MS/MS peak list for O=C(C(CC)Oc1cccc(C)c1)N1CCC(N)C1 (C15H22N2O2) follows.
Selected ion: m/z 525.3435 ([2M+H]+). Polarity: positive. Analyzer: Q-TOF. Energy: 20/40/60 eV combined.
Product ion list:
Dominant (over 30%): m/z 263.1762 [C15H23N2O2+]
Intermediate (5 to 30%): m/z 149.0964 [C10H13O+]
Minor (up to 5%): m/z 87.0918 [C4H11N2+], 121.0651 [C8H9O+], 127.1236 [C7H15N2+], 141.1035 [C7H13N2O+], 155.1178 [C8H15N2O+], 156.1253 [C8H16N2O+]
